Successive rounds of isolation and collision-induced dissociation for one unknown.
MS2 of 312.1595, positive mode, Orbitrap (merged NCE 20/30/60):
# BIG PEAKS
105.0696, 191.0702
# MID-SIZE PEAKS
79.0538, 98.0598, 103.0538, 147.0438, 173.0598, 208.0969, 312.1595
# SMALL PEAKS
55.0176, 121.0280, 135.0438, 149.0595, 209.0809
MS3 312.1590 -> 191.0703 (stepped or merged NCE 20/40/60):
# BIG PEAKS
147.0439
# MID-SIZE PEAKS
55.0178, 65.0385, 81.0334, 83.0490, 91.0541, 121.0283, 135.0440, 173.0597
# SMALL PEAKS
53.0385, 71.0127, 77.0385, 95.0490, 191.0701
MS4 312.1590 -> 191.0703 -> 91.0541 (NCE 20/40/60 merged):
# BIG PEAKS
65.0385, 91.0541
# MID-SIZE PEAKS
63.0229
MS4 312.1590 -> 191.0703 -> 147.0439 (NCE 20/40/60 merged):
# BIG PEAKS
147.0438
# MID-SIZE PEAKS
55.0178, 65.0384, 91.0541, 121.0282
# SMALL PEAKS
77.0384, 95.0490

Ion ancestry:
C19H22NO3+ -(C8H11N)-> C11H11O3+ -(C4H4O3)-> C7H7+
C19H22NO3+ -(C8H11N)-> C11H11O3+ -(C2H4O)-> C9H7O2+
Question: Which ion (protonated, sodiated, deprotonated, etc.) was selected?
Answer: [M+H]+
Question: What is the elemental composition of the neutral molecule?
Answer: C19H21NO3
Question: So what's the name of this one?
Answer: 3-(2,3-dihydro-1,4-benzodioxin-2-yl)-N-(1-phenylethyl)propanamide
Question: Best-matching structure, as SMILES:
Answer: CC(NC(=O)CCC1COc2ccccc2O1)c1ccccc1
